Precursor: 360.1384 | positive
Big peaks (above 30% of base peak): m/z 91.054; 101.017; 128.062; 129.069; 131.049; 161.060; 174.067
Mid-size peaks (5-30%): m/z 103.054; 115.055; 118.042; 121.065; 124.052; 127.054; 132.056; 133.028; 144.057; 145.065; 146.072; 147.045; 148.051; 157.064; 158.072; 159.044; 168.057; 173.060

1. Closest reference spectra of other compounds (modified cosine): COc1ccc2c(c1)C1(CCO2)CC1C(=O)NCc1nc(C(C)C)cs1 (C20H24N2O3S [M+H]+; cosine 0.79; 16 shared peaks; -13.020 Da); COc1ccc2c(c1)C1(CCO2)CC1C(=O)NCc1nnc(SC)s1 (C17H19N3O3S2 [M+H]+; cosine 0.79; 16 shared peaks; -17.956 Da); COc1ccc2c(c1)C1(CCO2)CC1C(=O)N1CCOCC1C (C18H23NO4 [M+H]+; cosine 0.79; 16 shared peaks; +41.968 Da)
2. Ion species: [M+H]+
3. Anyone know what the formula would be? C18H21N3O3S
4. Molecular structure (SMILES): s1c(C)nnc1C(C)NC(=O)C1CC12CCOc1ccc(OC)cc12
5. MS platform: Bruker timsTOF Pro 2
6. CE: 60 eV
7. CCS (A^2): 174.3
